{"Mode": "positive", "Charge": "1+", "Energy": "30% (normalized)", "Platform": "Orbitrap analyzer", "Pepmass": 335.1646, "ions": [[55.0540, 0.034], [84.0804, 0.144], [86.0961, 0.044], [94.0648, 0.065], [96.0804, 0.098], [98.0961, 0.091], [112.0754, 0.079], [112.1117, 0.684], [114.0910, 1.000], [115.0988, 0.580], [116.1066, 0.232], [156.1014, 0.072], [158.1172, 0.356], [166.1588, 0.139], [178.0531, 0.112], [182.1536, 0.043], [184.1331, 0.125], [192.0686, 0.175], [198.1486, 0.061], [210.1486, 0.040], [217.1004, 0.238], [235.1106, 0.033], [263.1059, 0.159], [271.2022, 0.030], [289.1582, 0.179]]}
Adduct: [M+H]+
Precursor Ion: C14H27N2O5S+
Neutral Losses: CH2O2 (formic acid (or H2O + CO)) to 289.1582
Formula: C14H26N2O5S
Rdbe: 3
Groups: carboxylic acid; sulfonamide; piperidine; morpholine
Smiles: S(=O)(=O)(N1CCOC(C)(C)C1)N1CCC(C)(C)CC1C(=O)O
